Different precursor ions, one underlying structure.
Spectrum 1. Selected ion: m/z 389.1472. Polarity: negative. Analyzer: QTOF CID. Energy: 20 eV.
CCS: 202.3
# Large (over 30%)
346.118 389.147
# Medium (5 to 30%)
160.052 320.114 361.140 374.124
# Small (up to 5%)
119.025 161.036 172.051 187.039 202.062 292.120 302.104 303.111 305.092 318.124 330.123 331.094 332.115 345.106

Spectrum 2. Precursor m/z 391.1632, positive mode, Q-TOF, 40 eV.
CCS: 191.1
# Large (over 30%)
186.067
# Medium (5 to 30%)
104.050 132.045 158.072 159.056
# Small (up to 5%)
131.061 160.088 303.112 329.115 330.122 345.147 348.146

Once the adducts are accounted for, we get 390.1545 from 389.1472 as [M-H]-, 390.1559 from 391.1632 as [M+H]+.
formula	C19H18N8O2
fragments	from the [M+H]+ precursor, 186.067 C10H8N3O+; 158.072 C9H8N3+; 132.045 C8H6NO+; 104.050 C7H6N+
smiles	COc1ccc(NC(=O)c2ccc(-n3cncn3)cc2C)cc1-n1nnnc1C
name	N-[4-methoxy-3-(5-methyl-1H-1,2,3,4-tetrazol-1-yl)phenyl]-2-methyl-4-(1H-1,2,4-triazol-1-yl)benzamide
